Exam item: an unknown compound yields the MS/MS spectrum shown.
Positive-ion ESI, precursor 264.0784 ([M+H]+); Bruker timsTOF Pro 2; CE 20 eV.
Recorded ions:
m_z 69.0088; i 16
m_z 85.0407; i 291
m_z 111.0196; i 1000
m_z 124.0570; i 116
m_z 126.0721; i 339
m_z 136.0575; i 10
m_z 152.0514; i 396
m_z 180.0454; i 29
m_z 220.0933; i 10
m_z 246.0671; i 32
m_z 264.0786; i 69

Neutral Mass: 263.0706
Precursor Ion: C12H11FN3O3+
Fragments: 152.0514 C8H7FNO+; 126.0721 C7H9FN+; 85.0407 C3H5N2O+
Formula: C12H10FN3O3
Rdbe: 9
Groups: amide; benzene ring; aryl fluoride
Smiles: Cc1cc(F)cc(NC(=O)C(=O)Nc2ccon2)c1
